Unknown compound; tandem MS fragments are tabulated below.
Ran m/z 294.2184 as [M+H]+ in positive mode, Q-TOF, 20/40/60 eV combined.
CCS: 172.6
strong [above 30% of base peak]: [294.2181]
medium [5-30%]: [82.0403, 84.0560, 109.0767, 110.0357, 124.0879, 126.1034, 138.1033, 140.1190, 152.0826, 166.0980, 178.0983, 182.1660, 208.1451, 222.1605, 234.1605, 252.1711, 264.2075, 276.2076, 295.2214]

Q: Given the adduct [M+H]+, what is the neutral mass? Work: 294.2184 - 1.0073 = 293.2111 Da.
Candidates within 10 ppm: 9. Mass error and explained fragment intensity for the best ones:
C9H27N9S +0.4 ppm, 4%
C16H27N3O2 +2.7 ppm, 50%
C11H28ClN7 +5.6 ppm, 30%
C9H24FN9O +8.0 ppm, 22%
Annotation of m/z 276.2076 as C16H26N3O+ requires C16H27N3O2; C11H28ClN7 cannot supply it.
Best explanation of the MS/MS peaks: C16H27N3O2 (+2.7 ppm, RDBE 5).
Fragment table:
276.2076 C16H26N3O+, loss of water (H2O)
264.2075 C15H26N3O+, loss of formaldehyde (CH2O)
234.1605 C13H20N3O+, loss of C3H8O
222.1605 C12H20N3O+, loss of C4H8O
208.1451 C11H18N3O+, loss of C5H10O
182.1660 C10H20N3+, loss of C6H8O2
140.1190 C7H14N3+, loss of C9H14O2
138.1033 C7H12N3+, loss of C9H16O2
124.0879 C6H10N3+, loss of C10H18O2
Compound: N-[1-(2-methylpropyl)-5-(propan-2-yl)-1H-pyrazol-4-yl]-3-(oxetan-2-yl)propanamide. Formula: C16H27N3O2. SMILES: CC(C)Cn1ncc(NC(=O)CCC2CCO2)c1C(C)C.
